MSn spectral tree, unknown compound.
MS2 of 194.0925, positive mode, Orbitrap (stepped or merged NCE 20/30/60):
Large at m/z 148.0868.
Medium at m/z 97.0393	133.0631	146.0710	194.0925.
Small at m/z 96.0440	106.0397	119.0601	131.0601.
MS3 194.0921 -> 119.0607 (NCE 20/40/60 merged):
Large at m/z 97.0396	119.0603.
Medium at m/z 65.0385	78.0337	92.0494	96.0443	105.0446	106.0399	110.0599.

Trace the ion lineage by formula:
C9H12N3O2+ -(C2H5NO2)-> C7H7N2+
ADDUCT: [M+H]+
FORMULA: C9H11N3O2
CLASS: Carboxylic acids and derivatives
SMILES: O=C(O)C1CCCN1c1ncccn1
